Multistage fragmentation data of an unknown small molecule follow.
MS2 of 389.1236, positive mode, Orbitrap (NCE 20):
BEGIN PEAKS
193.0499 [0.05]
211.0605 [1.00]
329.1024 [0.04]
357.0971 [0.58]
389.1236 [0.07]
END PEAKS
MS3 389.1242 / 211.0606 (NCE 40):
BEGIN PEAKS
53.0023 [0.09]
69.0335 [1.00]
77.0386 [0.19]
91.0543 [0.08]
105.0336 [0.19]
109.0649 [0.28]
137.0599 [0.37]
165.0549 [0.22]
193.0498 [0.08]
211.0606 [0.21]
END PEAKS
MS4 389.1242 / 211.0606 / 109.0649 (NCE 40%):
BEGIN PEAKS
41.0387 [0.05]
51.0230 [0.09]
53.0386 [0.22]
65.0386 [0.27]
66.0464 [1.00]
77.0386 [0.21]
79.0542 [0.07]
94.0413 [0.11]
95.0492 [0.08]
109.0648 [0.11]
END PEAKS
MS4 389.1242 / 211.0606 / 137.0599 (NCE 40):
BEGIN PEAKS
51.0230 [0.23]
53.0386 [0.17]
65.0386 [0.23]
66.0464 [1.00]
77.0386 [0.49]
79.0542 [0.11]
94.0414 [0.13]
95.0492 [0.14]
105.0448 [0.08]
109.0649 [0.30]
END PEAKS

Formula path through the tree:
C20H21O8+, minus C10H10O3 gives C10H11O5+, minus C3H2O4 gives C7H9O+
C20H21O8+, minus C10H10O3 gives C10H11O5+, minus C2H2O3 gives C8H9O2+
1. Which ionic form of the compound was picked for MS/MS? [M+H]+
2. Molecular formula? C20H20O8
3. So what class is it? Carbonyl compounds
4. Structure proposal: O(C)C(=O)c1cc(OC)cc(OC)c1C(=O)c1coc(C=CC)c(OC)c1=O
5. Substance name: 3-O-methylfunicone
6. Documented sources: Talaromyces pinophilus
